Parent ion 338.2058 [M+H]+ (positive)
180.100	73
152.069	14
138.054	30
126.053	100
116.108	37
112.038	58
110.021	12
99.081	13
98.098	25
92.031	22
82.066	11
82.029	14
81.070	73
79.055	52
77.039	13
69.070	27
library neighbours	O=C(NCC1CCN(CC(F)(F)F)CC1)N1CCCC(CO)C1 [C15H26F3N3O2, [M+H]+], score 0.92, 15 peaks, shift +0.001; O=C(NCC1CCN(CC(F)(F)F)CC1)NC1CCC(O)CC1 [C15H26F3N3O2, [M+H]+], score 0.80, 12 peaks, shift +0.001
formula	C15H26F3N3O2
precursor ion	C15H27F3N3O2+
rdbe	3
smiles	C(=O)(NCC1CCN(CC(F)(F)F)CC1)N1CCC(CO)CC1
instrument	Bruker timsTOF Pro 2
collision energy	60 eV
ccs	175.3
